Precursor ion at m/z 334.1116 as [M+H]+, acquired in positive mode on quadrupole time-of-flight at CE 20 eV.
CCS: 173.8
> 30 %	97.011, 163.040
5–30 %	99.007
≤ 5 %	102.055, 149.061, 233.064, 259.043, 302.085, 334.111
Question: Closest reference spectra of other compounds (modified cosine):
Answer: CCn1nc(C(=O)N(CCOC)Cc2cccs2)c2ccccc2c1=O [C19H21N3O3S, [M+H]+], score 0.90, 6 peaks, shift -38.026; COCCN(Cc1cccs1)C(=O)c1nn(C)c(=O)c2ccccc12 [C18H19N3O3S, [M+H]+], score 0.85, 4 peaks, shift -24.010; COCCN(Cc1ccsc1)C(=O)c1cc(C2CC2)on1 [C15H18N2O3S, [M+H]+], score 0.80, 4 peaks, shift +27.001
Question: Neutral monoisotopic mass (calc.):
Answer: 333.1035
Question: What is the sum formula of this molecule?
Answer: C17H19NO4S
Question: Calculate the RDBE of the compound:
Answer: 9
Question: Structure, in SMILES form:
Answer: O=C(c1ccc2c(c1)OCCO2)N(CCOC)Cc1cccs1
